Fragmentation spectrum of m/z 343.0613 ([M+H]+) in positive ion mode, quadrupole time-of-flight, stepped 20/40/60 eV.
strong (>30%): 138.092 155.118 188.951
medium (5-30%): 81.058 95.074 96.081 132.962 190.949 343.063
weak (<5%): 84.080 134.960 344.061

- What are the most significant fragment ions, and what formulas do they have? 188.951 C7H3Cl2O2+; 155.118 C8H15N2O+; 138.092 C8H12NO+; 132.962 C5H3Cl2+; 96.081 C6H10N+; 95.074 C6H9N+; 84.080 C5H10N+; 81.058 C5H7N+
- Going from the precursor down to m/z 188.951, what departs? C8H14N2O
- What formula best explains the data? C15H16Cl2N2O3
- Functional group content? amide; phenol; benzene ring; aryl chloride
- Elucidated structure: Cc1noc(C)c1C(C)CNC(=O)c1c(O)cc(Cl)cc1Cl
